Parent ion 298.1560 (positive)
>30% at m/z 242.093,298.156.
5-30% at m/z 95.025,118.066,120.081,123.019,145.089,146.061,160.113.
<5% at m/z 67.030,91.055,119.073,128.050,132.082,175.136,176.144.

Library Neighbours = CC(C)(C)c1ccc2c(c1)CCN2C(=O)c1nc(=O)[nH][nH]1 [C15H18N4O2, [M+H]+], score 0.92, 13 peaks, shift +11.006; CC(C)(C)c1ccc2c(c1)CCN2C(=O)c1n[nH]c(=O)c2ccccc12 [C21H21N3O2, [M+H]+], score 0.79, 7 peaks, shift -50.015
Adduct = [M+H]+
Candidate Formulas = C9H21ClFN7O (+2.4 ppm), C16H24ClNO2 (-2.8 ppm), C17H19N3O2 (+3.4 ppm), C13H25ClFNO3 (-6.6 ppm), C12H19F4N3O (+7.7 ppm); 21 CHNOPSFCl formulas within 10 ppm
Formula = C17H19N3O2
Precursor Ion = C17H20N3O2+
Smiles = CC(C)(C)c1ccc2c(c1)CCN2C(=O)c1ccc(=O)[nH]n1
Instrument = Bruker timsTOF Pro 2
Collision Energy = stepped 20/40/60 eV
